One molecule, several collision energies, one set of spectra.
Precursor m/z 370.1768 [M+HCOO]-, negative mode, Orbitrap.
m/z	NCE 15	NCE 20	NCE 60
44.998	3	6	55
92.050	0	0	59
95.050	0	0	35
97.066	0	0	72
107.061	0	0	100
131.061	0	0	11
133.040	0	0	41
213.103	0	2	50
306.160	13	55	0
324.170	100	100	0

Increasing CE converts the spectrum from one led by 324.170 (C19H22N3O2-) to one led by 107.061 (C6H7N2-).
1. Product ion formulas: 324.170 C19H22N3O2-, 306.160 C19H20N3O-, 213.103 C13H13N2O-, 133.040 C7H5N2O-, 131.061 C8H7N2-, 107.061 C6H7N2-, 97.066 C6H9O-, 95.050 C6H7O-
2. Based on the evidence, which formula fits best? C19H23N3O2
3. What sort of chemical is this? Anilides
4. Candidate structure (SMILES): Nc1ccccc1NC(=O)CCCCCC(=O)Nc1ccccc1
